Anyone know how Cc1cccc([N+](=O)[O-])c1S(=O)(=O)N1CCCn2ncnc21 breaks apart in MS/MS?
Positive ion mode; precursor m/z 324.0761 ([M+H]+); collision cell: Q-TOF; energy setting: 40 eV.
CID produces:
s, >30%: 123.067,124.075
m, 5-30%: 82.040,96.056,97.064,109.051
w, <5%: 70.040,84.056,171.092
CCS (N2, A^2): 160.0
